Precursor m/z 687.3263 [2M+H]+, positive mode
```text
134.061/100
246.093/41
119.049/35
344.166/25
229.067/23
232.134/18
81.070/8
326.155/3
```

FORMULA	C20H22FNO3
SMILES	O=C(NC1CCC(O)CC1)c1cccc(COc2cccc(F)c2)c1
NAME	3-[(3-fluorophenoxy)methyl]-N-(4-hydroxycyclohexyl)benzamide
INSTRUMENT	Bruker timsTOF Pro 2
COLLISION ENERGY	60 eV
CCS	263.4
